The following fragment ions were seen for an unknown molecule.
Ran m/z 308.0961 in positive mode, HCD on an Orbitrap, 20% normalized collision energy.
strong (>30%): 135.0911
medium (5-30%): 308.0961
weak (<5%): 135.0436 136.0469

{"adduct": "[M+H]+", "formula": "C15H15ClFN3O", "smiles": "c1ccc(F)c(C(=O)NCc2cc(C3CC3)n(C)n2)c1Cl"}
